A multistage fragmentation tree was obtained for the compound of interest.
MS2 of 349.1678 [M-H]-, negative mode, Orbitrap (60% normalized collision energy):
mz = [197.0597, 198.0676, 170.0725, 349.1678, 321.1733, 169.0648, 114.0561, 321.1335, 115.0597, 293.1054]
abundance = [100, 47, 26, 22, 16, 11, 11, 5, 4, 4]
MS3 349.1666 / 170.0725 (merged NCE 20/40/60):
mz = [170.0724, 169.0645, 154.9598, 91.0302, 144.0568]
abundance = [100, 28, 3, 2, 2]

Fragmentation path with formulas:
C20H21N4O2-, minus C10H13NO2 gives C10H8N3-
FORMULA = C20H22N4O2
SMILES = O=C(CC1CC2CCC(C1)N2)Nc1ccc2nc(-c3ccco3)[nH]c2c1
